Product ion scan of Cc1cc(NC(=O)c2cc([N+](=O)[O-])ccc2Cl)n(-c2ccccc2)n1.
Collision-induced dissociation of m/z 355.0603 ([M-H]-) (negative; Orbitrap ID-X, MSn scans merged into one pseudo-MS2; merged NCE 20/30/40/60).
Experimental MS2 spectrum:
45.993(497) [NO2-]|125.988(172) [C6H3ClO-]|155.985(1000) [C6H3ClNO2-]
171.020(32)|245.059(42)|273.054(144)
273.091(84) [C17H11N3O-]|274.062(48)|289.086(85) [C17H11N3O2-]
319.083(603) [C17H11N4O3-]|355.060(777) [C17H12ClN4O3-]
